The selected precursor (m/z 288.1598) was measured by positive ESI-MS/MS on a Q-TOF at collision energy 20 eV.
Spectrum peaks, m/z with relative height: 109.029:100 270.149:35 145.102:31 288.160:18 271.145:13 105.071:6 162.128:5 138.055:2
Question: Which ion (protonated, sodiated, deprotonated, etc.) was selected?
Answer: [M+H]+
Question: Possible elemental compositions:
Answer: C9H23ClFN5O2 (+0.3 ppm), C17H21NO3 (+1.3 ppm), C12H24F3NOS (-1.9 ppm), C15H23F2NS (+2.1 ppm), C7H22FN7O2S (-5.0 ppm); 16 CHNOPSFCl formulas within 10 ppm
Question: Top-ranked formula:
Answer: C17H21NO3
Question: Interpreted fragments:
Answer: 270.149 C17H20NO2+, 145.102 C11H13+, 109.029 C6H5O2+
Question: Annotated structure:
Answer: Cc1ccc(CC(CO)CNC(=O)c2ccoc2C)cc1
